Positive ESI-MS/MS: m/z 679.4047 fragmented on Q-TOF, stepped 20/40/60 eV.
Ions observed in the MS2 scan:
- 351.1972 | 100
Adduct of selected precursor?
[2M+Na]+
Monoisotopic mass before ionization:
328.2075
Which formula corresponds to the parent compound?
C16H26F2N4O
Give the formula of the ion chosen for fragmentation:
C32H52F4N8NaO2+
Which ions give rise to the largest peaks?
351.1972 C16H26F2N4NaO+
